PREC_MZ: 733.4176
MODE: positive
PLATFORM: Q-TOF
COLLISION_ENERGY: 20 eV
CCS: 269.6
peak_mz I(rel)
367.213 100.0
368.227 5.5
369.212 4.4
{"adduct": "[2M+H]+", "formula": "C21H26N4O2", "fragments": "367.213 C21H27N4O2+"}
